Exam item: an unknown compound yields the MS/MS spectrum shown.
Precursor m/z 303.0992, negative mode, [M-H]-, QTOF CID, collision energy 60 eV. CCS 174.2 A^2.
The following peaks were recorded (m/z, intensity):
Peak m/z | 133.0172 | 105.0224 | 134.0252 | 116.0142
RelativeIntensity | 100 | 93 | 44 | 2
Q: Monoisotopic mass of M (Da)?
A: 304.1059
Q: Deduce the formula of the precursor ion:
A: C15H15N2O5-
Q: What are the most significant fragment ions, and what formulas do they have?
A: 134.0252 C7H4NO2-; 133.0172 C7H3NO2-; 105.0224 C6H3NO-
Q: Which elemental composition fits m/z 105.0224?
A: C6H3NO-
Q: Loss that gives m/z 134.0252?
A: C8H11NO3
Q: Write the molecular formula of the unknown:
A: C15H16N2O5
Q: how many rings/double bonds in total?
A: 9
Q: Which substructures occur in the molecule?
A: carboxylic acid, lactam, nitrile, benzene ring
Q: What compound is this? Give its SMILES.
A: C(#N)c1ccc(OC2CCN(CC(=O)O)C2=O)c(OCC)c1
Q: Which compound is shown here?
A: 2-[3-(4-cyano-2-ethoxyphenoxy)-2-oxopyrrolidin-1-yl]acetic acid
